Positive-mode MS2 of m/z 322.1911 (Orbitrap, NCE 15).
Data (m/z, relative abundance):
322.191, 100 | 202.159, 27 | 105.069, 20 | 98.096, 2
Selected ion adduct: [M+H]+
exact_mass_neutral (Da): 321.1841
Possible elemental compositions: C10H21F2N9O (+0.3 ppm), C12H24F5N3O (-0.4 ppm), C20H23N3O (-0.9 ppm), C12H25ClFN7 (-1.8 ppm), C13H20FN9 (+3.9 ppm); 8 CHNOPSFCl formulas within 5 ppm
Formula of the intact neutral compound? C20H23N3O
State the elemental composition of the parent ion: C20H24N3O+
Write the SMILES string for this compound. Cc1ccccc1CN1CCCC(COc2cc(C#N)ccn2)C1
